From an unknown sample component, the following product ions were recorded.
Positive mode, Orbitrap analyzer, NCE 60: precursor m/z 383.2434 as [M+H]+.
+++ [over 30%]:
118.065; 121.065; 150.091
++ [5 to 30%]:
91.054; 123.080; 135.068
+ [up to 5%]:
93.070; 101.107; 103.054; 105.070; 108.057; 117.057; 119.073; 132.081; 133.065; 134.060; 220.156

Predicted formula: C22H30N4O2. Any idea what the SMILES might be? COc1ccc(C(CNC(=O)Nc2cccc(C)c2)N2CCN(C)CC2)cc1.
